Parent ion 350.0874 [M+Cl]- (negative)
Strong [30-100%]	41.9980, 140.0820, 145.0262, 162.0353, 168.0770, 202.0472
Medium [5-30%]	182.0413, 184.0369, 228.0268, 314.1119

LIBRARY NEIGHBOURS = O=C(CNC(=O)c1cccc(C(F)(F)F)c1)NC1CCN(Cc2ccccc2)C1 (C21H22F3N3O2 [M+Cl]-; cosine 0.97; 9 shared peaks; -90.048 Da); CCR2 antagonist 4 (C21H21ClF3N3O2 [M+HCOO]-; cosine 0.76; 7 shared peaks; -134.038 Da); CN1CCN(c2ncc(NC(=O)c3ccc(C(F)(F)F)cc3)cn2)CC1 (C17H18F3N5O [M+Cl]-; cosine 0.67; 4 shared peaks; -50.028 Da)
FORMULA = C14H16F3N3O2
FRAGMENTS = 314.1119 C14H15F3N3O2-, 184.0369 C9H5F3N-, 168.0770 C7H10N3O2-, 145.0262 C7H4F3-, 140.0820 C6H10N3O-, 41.9980 CNO-
SMILES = O=C(CNC(=O)c1cccc(C(F)(F)F)c1)NC1CCNC1
INSTRUMENT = Orbitrap ID-X
COLLISION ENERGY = 60% (normalized)
